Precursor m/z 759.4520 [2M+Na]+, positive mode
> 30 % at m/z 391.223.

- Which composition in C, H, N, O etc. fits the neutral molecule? C20H28N6O
- What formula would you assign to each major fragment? 391.223 C20H28N6NaO+
- Which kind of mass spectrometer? Bruker timsTOF Pro 2
- Collision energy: 20/40/60 eV combined
- CCS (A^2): 273.4
